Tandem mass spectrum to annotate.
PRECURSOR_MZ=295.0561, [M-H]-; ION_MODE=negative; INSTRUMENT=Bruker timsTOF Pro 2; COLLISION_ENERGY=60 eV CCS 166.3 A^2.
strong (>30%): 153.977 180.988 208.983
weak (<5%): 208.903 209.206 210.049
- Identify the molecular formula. C13H13FN2O3S
- Functional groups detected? amide, methoxy, benzene ring, thiazole, aryl fluoride
- Identity: N-(6-fluoro-4-methoxy-1,3-benzothiazol-2-yl)oxolane-2-carboxamide
- Structure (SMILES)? COc1cc(F)cc2sc(NC(=O)C3CCCO3)nc12
